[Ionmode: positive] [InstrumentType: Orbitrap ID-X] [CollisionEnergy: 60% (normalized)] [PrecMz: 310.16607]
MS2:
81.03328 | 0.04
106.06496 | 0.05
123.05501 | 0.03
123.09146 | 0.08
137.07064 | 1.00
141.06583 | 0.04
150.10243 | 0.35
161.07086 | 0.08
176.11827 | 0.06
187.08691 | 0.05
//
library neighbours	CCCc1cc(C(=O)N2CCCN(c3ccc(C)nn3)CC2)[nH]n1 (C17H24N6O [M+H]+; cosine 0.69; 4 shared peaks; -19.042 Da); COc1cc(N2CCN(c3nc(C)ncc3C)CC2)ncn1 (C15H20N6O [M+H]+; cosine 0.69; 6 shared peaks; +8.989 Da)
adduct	[M+H]+
candidate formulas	C9H20F5N5O (0.0 ppm), C17H19N5O (-0.5 ppm), C9H21ClFN9 (-1.5 ppm), C14H28FNOS2 (-2.7 ppm); 11 CHNOPSFCl formulas within 5 ppm
formula	C17H19N5O
groups	amide, benzene ring, imidazole, pyrazole
smiles	Cc1nn(C)c(C)c1C(=O)N1CC(n2cnc3ccccc32)C1
